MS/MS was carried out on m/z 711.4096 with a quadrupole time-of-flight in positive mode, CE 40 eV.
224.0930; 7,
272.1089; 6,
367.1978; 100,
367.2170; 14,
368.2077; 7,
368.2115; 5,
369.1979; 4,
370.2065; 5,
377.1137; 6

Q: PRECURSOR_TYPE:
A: [2M+Na]+
Q: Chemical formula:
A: C20H28N2O3
Q: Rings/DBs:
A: 8
